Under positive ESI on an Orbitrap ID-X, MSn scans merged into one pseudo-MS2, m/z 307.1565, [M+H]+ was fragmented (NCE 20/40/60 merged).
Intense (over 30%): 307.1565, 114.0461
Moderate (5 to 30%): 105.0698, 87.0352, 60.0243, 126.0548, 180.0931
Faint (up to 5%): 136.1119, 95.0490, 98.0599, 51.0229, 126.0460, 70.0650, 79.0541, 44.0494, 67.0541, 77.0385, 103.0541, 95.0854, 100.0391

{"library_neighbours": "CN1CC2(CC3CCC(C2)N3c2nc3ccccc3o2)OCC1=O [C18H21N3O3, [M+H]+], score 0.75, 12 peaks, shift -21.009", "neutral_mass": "306.1492", "formula": "C15H19FN4O2", "fragments": "180.0931 C9H11FN3+; 136.1119 C9H14N+; 126.0548 C6H8NO2+; 114.0461 C4H5FN3+; 105.0698 C8H9+", "diagnostic_ions": "70.0650 = pyrrolinium (proline/pyrrolidine immonium)", "groups": "lactam, piperidine, morpholine, pyrrolidine, pyrimidine, aryl fluoride", "smiles": "C1C2CCC(CC13CN(C)C(=O)CO3)N2c1ncncc1F"}
